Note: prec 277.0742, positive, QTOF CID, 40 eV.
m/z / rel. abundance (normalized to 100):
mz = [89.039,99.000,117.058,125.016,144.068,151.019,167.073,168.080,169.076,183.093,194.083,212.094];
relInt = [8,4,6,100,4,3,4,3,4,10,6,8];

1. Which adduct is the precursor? [M+H-CH3OH]+
2. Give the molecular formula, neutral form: C15H17ClN2O3
3. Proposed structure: c1(Cc2ccccc2Cl)noc(C2(OC)CCOCC2)n1
